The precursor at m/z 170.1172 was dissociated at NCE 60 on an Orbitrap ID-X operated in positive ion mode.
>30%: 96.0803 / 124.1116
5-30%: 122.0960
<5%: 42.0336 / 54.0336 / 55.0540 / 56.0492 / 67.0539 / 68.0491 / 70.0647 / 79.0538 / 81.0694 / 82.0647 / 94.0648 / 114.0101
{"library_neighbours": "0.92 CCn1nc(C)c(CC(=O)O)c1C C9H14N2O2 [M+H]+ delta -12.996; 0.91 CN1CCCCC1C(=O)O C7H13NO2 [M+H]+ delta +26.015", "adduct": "[M+H]+", "formula": "C9H15NO2", "fragments": "124.1116 C8H14N+; 122.0960 C8H12N+; 96.0803 C6H10N+; 55.0540 C4H7+", "neutral_losses": "CH2O2 (formic acid (or H2O + CO)) to 124.1116", "groups": "carboxylic acid, tertiary amine, piperidine, pyrrolidine", "smiles": "C1CCC2CCCN2C1C(=O)O"}
